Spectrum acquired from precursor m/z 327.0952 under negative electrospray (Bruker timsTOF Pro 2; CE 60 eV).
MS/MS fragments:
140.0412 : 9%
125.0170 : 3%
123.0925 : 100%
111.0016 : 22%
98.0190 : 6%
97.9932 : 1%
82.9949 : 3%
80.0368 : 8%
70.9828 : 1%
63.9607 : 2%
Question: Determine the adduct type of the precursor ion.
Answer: [M-H]-
Question: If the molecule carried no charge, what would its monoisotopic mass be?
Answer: 328.1028
Question: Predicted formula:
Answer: C13H20N4O2S2
Question: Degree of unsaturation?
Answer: 6
Question: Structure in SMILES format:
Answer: CCCc1csc(NS(=O)(=O)c2cn(CC(C)C)cn2)n1
